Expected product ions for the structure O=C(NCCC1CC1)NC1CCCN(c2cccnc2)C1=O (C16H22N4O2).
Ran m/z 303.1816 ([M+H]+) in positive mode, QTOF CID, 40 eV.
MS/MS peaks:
mz=218.093 int=84 <C11H12N3O2+>
mz=192.114 int=13 <C10H14N3O+>
mz=190.098 int=9 <C10H12N3O+>
mz=175.087 int=8 <C10H11N2O+>
mz=174.103 int=18 <C10H12N3+>
mz=164.119 int=10 <C9H14N3+>
mz=147.092 int=100 <C9H11N2+>
mz=132.069 int=6 <C8H8N2+>
mz=121.040 int=4 <C6H5N2O+>
mz=107.061 int=4 <C6H7N2+>
mz=105.045 int=4 <C6H5N2+>
mz=96.045 int=5 <C5H6NO+>
mz=95.061 int=16 <C5H7N2+>
mz=80.050 int=4 <C5H6N+>
mz=70.066 int=4 <C4H8N+>
